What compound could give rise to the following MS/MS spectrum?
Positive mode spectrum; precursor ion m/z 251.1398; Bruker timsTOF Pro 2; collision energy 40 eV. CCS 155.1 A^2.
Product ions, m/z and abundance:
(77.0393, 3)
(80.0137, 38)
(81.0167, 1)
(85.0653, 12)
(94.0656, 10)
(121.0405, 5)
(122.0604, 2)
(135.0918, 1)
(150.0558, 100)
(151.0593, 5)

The [M+H]+ assignment implies a neutral mass of 251.1398 - 1.0073 = 250.1325 Da.
With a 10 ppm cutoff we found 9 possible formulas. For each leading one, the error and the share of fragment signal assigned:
C10H19FN2O4 -1.4 ppm, 90%
C13H18N2O3 +3.1 ppm, 97%
C8H19ClN6O +6.5 ppm, 63%
C7H19N6O2P +7.2 ppm, 72%
Of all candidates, C13H18N2O3 explains the product ions best (+3.1 ppm, RDBE 6).
Annotated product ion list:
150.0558 C8H8NO2+, loss of C5H11NO
121.0405 C6H5N2O+, loss of C7H14O2
94.0656 C6H8N+, loss of C7H11NO3
85.0653 C5H9O+, loss of C8H10N2O2
80.0137 C4H2NO+, loss of C9H17NO2
These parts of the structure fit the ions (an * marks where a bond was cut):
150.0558 *C(=O)c1onc2c1CCCC2
85.0653 *CCC(*)COC
Everything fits COCC1CCN1C(=O)c1onc2c1CCCC2, a C13H18N2O3 molecule.
